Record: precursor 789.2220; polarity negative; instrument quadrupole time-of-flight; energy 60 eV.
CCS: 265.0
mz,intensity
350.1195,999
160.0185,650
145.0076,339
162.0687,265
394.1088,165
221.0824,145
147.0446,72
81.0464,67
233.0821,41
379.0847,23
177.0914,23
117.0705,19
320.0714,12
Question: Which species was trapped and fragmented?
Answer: [2M-H]-
Question: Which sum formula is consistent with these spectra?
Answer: C17H21N3O6S
Question: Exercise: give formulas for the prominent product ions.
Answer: 233.0821 C13H13O4-, 160.0185 C4H6N3O2S-, 147.0446 C9H7O2-, 145.0076 C4H5N2O2S-, 81.0464 C4H5N2-
Question: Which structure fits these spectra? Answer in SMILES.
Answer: COc1cc2c(cc1OC)C(CC(=O)O)N(S(=O)(=O)c1ccnn1C)CC2
